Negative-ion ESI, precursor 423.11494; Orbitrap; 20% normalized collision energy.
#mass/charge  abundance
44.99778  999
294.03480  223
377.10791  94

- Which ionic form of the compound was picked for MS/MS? [M+HCOO]-
- Candidate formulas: C17H16F6N2O (+0.1 ppm), C10H25ClFN6O2PS (-0.7 ppm), C12H23FO12 (-1.6 ppm); 69 CHNOPSFCl formulas within 5 ppm
- Formula: C17H16F6N2O
- Product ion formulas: 377.10791 C17H15F6N2O-
- What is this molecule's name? mefloquine
- SMILES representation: FC(F)(F)c1cccc2c(C(O)C3CCCCN3)cc(C(F)(F)F)nc12
